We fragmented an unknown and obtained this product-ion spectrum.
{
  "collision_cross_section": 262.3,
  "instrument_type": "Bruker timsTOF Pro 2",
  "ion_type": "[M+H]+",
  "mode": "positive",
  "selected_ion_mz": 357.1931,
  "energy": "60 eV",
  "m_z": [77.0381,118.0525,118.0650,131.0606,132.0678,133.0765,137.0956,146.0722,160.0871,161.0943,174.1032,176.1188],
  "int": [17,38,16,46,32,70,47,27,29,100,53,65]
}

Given [M+H]+, one obtains M = 357.1931 - 1.0073 = 356.1858 Da.
Against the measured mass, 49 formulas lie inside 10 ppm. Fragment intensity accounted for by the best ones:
C16H25FN4O4 -0.4 ppm, 100%
C12H24N10OS +0.8 ppm, 100%
C19H24N4O3 +2.8 ppm, 100%
C17H21FN8 -4.2 ppm, 100%
Peak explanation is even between C19H24N4O3 and C17H21FN8. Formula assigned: C19H24N4O3 (+2.8 ppm, RDBE 10).
Annotated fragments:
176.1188 C10H14N3+, loss of C9H11NO3
174.1032 C10H12N3+, loss of C9H13NO3
133.0765 C8H9N2+, loss of C11H16N2O3
131.0606 C8H7N2+, loss of C11H18N2O3
118.0525 C7H6N2+, loss of C12H19N2O3
Identification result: 1-{2-[6-(dimethylamino)pyridazin-3-yl]pyrrolidin-1-yl}-2-(2-methoxyphenoxy)ethan-1-one (C19H24N4O3) with SMILES n1nc(C2CCCN2C(=O)COc2ccccc2OC)ccc1N(C)C.
